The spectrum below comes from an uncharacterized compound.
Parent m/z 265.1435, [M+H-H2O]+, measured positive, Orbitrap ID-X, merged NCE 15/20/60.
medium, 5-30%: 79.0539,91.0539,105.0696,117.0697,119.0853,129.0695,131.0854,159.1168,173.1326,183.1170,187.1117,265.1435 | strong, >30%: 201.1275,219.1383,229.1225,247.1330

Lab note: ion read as [M+H-H2O]+, so M = 265.1435 + 17.0033 = 282.1468 Da.
The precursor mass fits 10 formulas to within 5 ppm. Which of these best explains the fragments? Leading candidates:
C15H22O5 +0.2 ppm, 72%
C8H22N6O3S -2.2 ppm, 52%
C9H23N4O4P +3.9 ppm, 32%
C16H18N4O -4.5 ppm, 39%
Evidence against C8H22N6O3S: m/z 201.1275 is matched only by C14H17O+ from C15H22O5.
Record: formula C15H22O5; mass accuracy +0.2 ppm; RDBE 5; chosen by fragment support.
Going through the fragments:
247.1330 C15H19O3+, loss of water (H2O)
229.1225 C15H17O2+, loss of two waters (H4O2)
219.1383 C14H19O2+, loss of formic acid (or H2O + CO) (CH2O2)
201.1275 C14H17O+, loss of CH4O3
187.1117 C13H15O+, loss of C2H6O3
183.1170 C14H15+, loss of CH6O4
131.0854 C10H11+, loss of C5H10O4
105.0696 C8H9+, loss of C7H12O4
91.0539 C7H7+, loss of C8H14O4
Fragmentation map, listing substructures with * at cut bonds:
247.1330 *C(=O)CCC1C(C)CCC2C(=C)C(=O)OC2C1(*)C
219.1383 *CCC1C(C)CCC2C(=C)C(=O)OC2C1(*)C
Annotation: C1(C)(O)C(CCC(=O)O)C(C)CCC2C(=C)C(=O)OC21, C15H22O5
